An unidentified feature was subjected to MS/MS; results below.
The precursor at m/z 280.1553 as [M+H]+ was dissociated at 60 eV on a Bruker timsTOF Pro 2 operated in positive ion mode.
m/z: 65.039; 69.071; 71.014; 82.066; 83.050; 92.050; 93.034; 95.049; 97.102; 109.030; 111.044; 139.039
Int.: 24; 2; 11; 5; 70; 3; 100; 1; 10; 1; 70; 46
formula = C15H21NO4
smiles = Cc1cc(CNC(=O)C2CCCC2(C)C)oc1C(=O)O
